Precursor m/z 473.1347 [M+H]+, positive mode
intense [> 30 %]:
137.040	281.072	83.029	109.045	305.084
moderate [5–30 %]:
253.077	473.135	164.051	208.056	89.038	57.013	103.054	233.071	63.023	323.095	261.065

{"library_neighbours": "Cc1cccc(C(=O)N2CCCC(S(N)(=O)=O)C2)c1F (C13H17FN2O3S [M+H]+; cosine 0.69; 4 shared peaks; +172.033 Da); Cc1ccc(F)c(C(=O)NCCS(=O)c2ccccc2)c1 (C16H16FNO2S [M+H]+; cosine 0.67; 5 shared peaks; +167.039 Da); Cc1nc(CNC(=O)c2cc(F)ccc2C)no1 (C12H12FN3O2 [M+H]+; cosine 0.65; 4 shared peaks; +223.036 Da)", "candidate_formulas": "C19H34ClO5PS2 (+0.1 ppm), C22H16F4N6O2 (+0.7 ppm), C25H15F3N6O (+3.1 ppm), C24H17FN6O4 (-4.5 ppm); 205 CHNOPSFCl formulas within 5 ppm", "formula": "C22H16F4N6O2", "fragments": "281.072 C16H10FN2O2+, 261.065 C16H9N2O2+, 253.077 C15H10FN2O+, 233.071 C15H9N2O+, 164.051 C9H7FNO+, 137.040 C8H6FO+, 109.045 C7H6F+, 89.038 C7H5+", "diagnostic_ions": "109.045 = fluorobenzyl", "smiles": "O=C(c1cc(Cc2n[nH]c(=O)c3ccccc23)ccc1F)N1CCn2nc(C(F)(F)F)nc2C1", "name": "Fluzoparib", "instrument": "Orbitrap ID-X, MSn scans merged into one pseudo-MS2", "collision_energy": "merged NCE 20/40/45/60"}
